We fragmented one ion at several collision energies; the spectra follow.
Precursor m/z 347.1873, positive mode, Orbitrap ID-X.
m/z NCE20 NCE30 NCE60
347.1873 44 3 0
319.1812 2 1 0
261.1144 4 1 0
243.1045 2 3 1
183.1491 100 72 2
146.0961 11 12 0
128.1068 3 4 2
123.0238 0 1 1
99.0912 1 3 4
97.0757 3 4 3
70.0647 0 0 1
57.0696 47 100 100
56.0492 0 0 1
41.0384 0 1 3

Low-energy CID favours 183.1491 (C10H19N2O+), whereas high-energy CID favours 57.0696 (C4H9+).
{"adduct": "[M+H]+", "formula": "C18H23FN4O2", "smiles": "CC(C)(C)C(=O)N1CCN(Cc2noc(-c3ccc(F)cc3)n2)CC1"}
